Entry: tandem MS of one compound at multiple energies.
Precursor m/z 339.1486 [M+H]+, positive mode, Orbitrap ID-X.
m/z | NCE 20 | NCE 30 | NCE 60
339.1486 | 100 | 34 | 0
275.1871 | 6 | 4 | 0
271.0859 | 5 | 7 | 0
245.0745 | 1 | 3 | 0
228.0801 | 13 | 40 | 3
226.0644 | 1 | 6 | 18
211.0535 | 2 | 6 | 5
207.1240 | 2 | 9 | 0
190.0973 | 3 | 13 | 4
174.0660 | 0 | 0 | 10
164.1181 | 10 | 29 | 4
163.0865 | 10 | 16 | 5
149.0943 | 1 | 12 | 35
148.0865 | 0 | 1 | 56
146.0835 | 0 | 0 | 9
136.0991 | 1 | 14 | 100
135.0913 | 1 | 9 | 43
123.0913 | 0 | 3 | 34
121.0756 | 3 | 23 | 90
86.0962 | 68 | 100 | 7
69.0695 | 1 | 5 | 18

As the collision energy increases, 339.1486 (C15H23N4O3S+) gives way to 136.0991 (C8H12N2+) as the dominant ion.
What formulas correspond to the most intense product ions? 228.0801 C9H14N3O2S+; 226.0644 C9H12N3O2S+; 190.0973 C10H12N3O+; 174.0660 C9H8N3O+; 164.1181 C9H14N3+; 163.0865 C9H11N2O+; 149.0943 C8H11N3+; 148.0865 C8H10N3+. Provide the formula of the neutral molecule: C15H22N4O3S. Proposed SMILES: c12cc(NC(=O)NC3CCCC3)c(C)cc1N(C)S(=O)(=O)N2C.
